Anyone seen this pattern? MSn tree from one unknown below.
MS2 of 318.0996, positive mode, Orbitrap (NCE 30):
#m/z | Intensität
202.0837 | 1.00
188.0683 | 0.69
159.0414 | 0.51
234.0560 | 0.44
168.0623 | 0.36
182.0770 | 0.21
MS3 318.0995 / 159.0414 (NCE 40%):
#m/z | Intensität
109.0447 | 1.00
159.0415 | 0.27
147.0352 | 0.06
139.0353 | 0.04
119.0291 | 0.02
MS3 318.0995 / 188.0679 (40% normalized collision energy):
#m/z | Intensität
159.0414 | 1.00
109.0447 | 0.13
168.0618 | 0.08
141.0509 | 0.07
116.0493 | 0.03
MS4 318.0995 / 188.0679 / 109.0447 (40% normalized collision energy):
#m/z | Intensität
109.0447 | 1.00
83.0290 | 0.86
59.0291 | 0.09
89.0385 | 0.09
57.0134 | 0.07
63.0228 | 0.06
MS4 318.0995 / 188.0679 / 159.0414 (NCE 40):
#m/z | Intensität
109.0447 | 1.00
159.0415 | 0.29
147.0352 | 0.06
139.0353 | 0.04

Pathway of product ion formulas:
C12H15F3N5S+, minus C4H9N5S gives C8H6F3+
C12H15F3N5S+, minus C3H6N4S gives C9H9F3N+, minus C2H3F2N gives C7H6F+
C12H15F3N5S+, minus C3H6N4S gives C9H9F3N+, minus CH3N gives C8H6F3+
ADDUCT: [M+H]+
FORMULA: C12H14F3N5S
SMILES: n1nnn(C)c1SCCNCc1ccccc1C(F)(F)F
